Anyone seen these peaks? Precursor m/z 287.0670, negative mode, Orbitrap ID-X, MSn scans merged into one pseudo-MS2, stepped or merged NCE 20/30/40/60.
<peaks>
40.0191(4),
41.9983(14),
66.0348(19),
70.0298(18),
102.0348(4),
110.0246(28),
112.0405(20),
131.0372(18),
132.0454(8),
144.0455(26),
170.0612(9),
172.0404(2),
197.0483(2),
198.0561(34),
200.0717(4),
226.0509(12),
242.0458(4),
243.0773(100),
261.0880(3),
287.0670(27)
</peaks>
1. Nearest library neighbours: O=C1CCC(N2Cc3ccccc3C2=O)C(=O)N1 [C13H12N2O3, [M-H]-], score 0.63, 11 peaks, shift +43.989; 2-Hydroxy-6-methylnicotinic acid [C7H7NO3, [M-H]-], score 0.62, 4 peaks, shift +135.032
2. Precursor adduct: [M-H]-
3. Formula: C14H12N2O5
4. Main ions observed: 243.0773 C13H11N2O3-, 198.0561 C12H8NO2-, 110.0246 C5H4NO2-
5. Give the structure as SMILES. O=C1CCC(N2Cc3ccc(C(=O)O)cc3C2=O)C(=O)N1
